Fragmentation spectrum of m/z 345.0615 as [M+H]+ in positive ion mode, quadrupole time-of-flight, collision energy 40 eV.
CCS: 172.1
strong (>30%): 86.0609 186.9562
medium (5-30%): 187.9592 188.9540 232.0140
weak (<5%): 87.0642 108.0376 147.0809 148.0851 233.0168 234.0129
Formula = C14H18BrFN2O2
Smiles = CCN(Cc1cc(Br)ccc1F)C(=O)C1COCCN1
Name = N-[(5-bromo-2-fluorophenyl)methyl]-N-ethylmorpholine-3-carboxamide
